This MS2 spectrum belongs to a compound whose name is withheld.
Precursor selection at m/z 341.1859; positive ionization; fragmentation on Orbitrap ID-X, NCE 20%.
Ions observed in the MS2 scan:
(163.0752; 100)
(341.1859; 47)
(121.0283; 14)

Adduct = [M+H]+
Fragments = 163.0752 C10H11O2+; 121.0283 C7H5O2+
Formula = C20H24N2O3
Name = 4-isopropoxy-N-[2-(4-morpholinyl)phenyl]benzamide
Smiles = CC(C)Oc1ccc(C(=O)Nc2ccccc2N2CCOCC2)cc1
